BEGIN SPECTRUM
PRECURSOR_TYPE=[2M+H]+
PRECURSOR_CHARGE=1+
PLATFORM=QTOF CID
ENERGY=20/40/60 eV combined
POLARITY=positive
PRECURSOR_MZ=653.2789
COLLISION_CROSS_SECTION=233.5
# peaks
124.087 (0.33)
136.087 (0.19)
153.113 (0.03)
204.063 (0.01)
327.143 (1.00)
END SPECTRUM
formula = C15H17F3N4O
fragments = 327.143 C15H18F3N4O+; 153.113 C7H13N4+; 136.087 C7H10N3+; 124.087 C6H10N3+
name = 2-{[(5-cyclopropyl-4-methyl-4H-1,2,4-triazol-3-yl)methyl]amino}-2-(3,4,5-trifluorophenyl)ethan-1-ol
smiles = Cn1c(CNC(CO)c2cc(F)c(F)c(F)c2)nnc1C1CC1
